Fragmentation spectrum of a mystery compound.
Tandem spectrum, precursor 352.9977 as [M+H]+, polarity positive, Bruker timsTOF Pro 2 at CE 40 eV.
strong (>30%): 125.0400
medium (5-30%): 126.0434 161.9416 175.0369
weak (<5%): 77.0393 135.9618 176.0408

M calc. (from [M+H]+): 352.9977 - 1.0073 = 351.9904 Da
Elemental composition C12H8ClF3N2O3S (+2.3 ppm, RDBE 8), picked from 146 formulas within 10 ppm.
Fragment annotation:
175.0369 C8H6F3O+, loss of C4H3ClN2O2S
161.9416 C4HClNO2S+, loss of C8H8F3NO
125.0400 C7H6FO+, loss of C5H3ClF2N2O2S
Our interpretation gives 4-chloro-N-{[4-(difluoromethoxy)-3-fluorophenyl]methyl}-3-hydroxy-1,2-thiazole-5-carboxamide (C12H8ClF3N2O3S): O=C(NCc1ccc(OC(F)F)c(F)c1)c1snc(O)c1Cl
